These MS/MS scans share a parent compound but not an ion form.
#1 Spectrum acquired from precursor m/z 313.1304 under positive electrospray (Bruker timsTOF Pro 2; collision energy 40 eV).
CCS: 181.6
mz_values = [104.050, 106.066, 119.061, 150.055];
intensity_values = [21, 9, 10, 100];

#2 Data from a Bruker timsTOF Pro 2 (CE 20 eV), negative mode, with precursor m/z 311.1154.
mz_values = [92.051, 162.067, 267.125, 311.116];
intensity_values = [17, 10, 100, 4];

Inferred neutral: 312.1231 from 313.1304 as [M+H]+, 312.1227 from 311.1154 as [M-H]-
Q: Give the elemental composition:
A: C16H16N4O3
Q: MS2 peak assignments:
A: from the [M-H]- precursor, 267.125 C15H15N4O-; 162.067 C8H8N3O-; 92.051 C6H6N-
Q: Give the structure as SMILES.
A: O=C(NC(Cc1ccncc1)C(=O)O)c1ccnc(C2CC2)n1
